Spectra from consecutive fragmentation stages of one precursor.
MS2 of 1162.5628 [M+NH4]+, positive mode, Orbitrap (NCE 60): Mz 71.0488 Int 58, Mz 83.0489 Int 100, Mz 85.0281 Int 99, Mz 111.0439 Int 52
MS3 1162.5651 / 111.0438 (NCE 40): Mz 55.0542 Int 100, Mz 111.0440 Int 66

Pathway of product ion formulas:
C55H88NO25+, minus C49H81NO23 gives C6H7O2+
Elemental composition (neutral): C55H84O25. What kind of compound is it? Terpene glycosides. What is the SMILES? CC(=O)OC1C(C)OC(OC(=O)C23CCC(C)(C)CC2C2=CCC4C5(C)CC(O)C(OC6OC(C(=O)O)C(O)C(O)C6O)C(C)(C(=O)O)C5CCC4(C)C2(C)CC3)C(OC2OC(C)C(O)C(O)C2O)C1OC1OCC(O)(CO)C1O.
